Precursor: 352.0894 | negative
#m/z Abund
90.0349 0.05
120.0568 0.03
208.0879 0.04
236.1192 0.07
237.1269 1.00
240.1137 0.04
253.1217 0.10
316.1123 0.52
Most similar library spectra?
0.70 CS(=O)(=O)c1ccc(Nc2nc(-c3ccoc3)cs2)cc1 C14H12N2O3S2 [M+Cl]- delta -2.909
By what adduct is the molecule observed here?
[M+Cl]-
Candidate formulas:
C16H19N3O2S (+0.6 ppm), C8H23N5O4S2 (+2.7 ppm), C11H14F3N7O (-3.8 ppm); 23 CHNOPSFCl formulas within 5 ppm
Molecular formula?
C16H19N3O2S
Q: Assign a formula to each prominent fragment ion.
316.1123 C16H18N3O2S-, 237.1269 C15H15N3-, 236.1192 C15H14N3-, 208.0879 C13H10N3-, 120.0568 C6H6N3-, 90.0349 C6H4N-
Structural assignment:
CCc1cc(Nc2ccc(S(C)(=O)=O)cc2)nc(C2CC2)n1
Which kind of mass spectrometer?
Orbitrap ID-X, MSn scans merged into one pseudo-MS2
Which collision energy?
merged NCE 15/20/40/60
